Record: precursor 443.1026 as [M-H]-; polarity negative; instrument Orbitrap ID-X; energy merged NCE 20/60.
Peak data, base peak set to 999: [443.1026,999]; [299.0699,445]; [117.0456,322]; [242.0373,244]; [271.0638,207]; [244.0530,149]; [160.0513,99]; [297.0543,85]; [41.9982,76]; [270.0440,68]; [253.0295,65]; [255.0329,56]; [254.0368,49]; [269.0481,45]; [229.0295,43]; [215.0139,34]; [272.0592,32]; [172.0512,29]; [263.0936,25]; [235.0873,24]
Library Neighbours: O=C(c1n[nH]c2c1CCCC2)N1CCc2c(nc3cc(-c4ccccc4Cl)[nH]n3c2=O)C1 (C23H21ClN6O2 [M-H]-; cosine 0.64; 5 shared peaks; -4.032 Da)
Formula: C23H17ClN6O2
Fragments: 299.0699 C15H12ClN4O-; 297.0543 C15H10ClN4O-; 271.0638 C15H12ClN2O-; 270.0440 C14H9ClN3O-; 255.0329 C14H8ClN2O-; 160.0513 C8H6N3O-; 117.0456 C7H5N2-; 41.9982 CNO-
Rdbe: 18
Smiles: c12cc(-c3ccccc3Cl)[nH]n1c(=O)c1c(n2)CN(C(=O)c2ccc3nc[nH]c3c2)CC1
